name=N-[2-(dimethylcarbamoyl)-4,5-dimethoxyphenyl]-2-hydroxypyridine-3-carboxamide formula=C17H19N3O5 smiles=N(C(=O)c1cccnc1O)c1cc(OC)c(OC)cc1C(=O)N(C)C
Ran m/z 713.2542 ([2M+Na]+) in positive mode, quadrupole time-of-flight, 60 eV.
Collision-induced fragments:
144.006, 251 = C6H3NNaO2+ | 247.106, 857 = C11H16N2NaO3+ | 323.064, 1000 = C15H12N2NaO5+ | 368.122, 682 = C17H19N3NaO5+
CCS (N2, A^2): 252.0
